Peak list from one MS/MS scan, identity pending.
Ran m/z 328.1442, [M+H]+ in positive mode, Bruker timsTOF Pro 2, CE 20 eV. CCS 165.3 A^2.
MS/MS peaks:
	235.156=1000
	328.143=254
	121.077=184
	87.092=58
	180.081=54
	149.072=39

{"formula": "C13H21N5O3S", "smiles": "O=C(C1CCc2cn[nH]c2C1)N1CCN(S(=O)(=O)NC)CC1"}
